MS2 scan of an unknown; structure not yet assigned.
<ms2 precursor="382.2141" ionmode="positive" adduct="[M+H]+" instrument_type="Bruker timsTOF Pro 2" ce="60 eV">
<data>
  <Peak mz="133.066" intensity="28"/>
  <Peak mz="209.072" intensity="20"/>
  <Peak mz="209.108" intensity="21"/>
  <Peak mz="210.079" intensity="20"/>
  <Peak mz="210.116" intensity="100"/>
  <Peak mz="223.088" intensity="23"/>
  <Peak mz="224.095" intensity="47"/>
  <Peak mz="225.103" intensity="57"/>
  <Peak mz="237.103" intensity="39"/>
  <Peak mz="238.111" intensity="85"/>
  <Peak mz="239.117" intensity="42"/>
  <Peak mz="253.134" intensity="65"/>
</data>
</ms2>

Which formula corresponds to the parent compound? C22H27N3O3. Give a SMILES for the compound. COc1ccc(-c2ccnc(C3CCN(C(=O)C(OC)C4CC4)CC3)n2)cc1.
